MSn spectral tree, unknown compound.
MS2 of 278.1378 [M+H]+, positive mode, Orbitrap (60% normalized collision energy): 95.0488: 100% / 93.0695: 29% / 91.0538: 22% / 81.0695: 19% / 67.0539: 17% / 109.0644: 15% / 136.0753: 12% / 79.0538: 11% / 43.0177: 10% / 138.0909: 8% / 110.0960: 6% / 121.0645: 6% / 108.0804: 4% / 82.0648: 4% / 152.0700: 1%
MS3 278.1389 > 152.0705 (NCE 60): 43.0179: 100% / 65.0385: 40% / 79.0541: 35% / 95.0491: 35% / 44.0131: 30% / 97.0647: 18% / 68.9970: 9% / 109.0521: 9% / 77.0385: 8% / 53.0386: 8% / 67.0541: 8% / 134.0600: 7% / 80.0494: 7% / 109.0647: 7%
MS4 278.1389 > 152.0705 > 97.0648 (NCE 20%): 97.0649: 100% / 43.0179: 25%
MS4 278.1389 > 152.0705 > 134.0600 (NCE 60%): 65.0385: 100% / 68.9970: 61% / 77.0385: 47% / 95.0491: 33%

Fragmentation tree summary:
C15H20NO4+ -(C7H10O2)-> C8H10NO2+ -(C2HNO)-> C6H9O+
C15H20NO4+ -(C7H10O2)-> C8H10NO2+ -(H2O)-> C8H8NO+
FORMULA	C15H19NO4
SMILES	Cc1ccc(CC(=O)N2CCC3(CC2)CC3C(=O)O)o1
